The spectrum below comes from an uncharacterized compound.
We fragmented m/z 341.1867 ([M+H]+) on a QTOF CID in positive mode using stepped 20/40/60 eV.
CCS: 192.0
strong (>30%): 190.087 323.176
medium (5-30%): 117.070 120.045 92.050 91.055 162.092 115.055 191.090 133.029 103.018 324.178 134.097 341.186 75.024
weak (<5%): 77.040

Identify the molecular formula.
C20H24N2O3
Library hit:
N1-(2-hydroxy-3-phenylpropyl)-N3-propylbenzene-1,3-dicarboxamide
Tentative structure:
CCCNC(=O)c1cccc(C(=O)NCC(O)Cc2ccccc2)c1
